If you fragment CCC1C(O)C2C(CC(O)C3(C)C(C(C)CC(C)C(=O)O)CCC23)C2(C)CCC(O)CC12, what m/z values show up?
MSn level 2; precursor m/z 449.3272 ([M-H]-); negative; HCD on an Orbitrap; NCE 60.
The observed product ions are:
97.065 9 C6H9O-
123.081 12 C8H11O-
237.221 10 C16H29O-
293.246 17 C19H33O2-
331.262 22 C22H35O2-
385.309 36 C26H41O2-
431.315 11 C27H43O4-
449.325 100 C27H45O5-
